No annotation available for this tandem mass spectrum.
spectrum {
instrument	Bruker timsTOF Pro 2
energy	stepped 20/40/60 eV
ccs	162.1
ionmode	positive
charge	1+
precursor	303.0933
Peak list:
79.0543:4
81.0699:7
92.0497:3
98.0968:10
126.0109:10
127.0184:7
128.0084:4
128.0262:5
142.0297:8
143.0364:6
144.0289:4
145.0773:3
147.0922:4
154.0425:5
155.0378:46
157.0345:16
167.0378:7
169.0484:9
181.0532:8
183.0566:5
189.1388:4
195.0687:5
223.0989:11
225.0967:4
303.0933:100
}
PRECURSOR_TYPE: [M+H]+. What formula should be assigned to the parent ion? C13H20ClN2O2S+. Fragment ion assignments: 223.0989 C12H16ClN2+, 155.0378 C7H8ClN2+, 126.0109 C6H5ClN+. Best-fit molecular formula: C13H19ClN2O2S. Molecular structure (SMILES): C1CC(CS(C)(=O)=O)CCN1c1nccc(C)c1Cl.
